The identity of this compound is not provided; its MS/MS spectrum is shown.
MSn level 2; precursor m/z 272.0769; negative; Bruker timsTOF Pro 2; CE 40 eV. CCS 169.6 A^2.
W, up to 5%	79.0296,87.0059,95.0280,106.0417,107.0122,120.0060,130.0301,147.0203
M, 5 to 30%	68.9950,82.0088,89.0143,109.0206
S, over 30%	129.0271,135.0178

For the [M-H]- case the neutral comes to 272.0769 + 1.0073 = 273.0842 Da.
Mass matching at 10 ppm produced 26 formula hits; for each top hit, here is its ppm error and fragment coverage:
C10H10F3N5O +1.6 ppm, 99%
C7H11F4N5O2 -2.6 ppm, 91%
C8H15F3N3O2P -4.5 ppm, 90%
C7H19N3O4S2 +9.1 ppm, 89%
Fragment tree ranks C10H10F3N5O first (+1.6 ppm, RDBE 7).
Subformula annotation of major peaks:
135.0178 C4H2F3N2-, loss of C6H7N3O
129.0271 C5H3F2N2-, loss of C5H6FN3O
109.0206 C5H2FN2-, loss of C5H7F2N3O
89.0143 C5HN2-, loss of C5H8F3N3O
79.0296 C4H3N2-, loss of C6H6F3N3O
68.9950 CF3-, loss of C9H9N5O
Candidate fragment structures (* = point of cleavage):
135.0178 *n1ccc(C(F)(F)F)n1
79.0296 *c1cnn(C)c1
68.9950 *C(F)(F)F
The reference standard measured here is N-(1-methyl-1H-pyrazol-4-yl)-2-[3-(trifluoromethyl)-1H-pyrazol-1-yl]acetamide, C10H10F3N5O, Cn1cc(NC(=O)Cn2ccc(C(F)(F)F)n2)cn1.
